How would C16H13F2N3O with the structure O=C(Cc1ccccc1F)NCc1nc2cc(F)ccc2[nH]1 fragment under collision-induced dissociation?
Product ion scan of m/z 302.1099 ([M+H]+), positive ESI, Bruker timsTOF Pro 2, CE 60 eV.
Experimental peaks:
# large (30-100%)
109.0452 [C7H6F+]	122.0406 [C7H5FN+]	149.0517
# medium (5-30%)
83.0293	95.0294 [C6H4F+]
# small (0-5%)
75.0231 [C6H3+]	137.0511 [C7H6FN2+]
Collision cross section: 168.9
